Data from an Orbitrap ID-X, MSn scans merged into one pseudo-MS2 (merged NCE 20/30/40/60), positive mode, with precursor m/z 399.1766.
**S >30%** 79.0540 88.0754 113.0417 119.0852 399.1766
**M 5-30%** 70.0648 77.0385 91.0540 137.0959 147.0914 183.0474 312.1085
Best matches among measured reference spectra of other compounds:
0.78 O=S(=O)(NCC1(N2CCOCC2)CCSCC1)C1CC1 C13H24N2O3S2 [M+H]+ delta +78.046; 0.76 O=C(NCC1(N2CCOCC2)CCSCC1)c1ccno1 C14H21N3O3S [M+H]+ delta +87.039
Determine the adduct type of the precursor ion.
[M+H]+
Formula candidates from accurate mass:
C19H30N2O3S2 (-1.2 ppm), C17H24F2N6OS (-1.8 ppm), C18H30Cl2F2N2O (-2.5 ppm), C11H23FN8O7 (+4.9 ppm); 57 CHNOPSFCl formulas within 5 ppm
Which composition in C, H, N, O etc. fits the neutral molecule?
C19H30N2O3S2
Fragment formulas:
312.1085 C15H22NO2S2+; 183.0474 C9H11O2S+; 137.0959 C9H13O+; 119.0852 C9H11+; 113.0417 C6H9S+; 88.0754 C4H10NO+; 77.0385 C6H5+; 70.0648 C4H8N+
So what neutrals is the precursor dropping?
C4H9NO (morpholine) to 312.1085
List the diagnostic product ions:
77.0385 = phenyl
Translate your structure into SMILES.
Cc1cc(C)c(S(=O)(=O)NCC2(N3CCOCC3)CCSCC2)cc1C
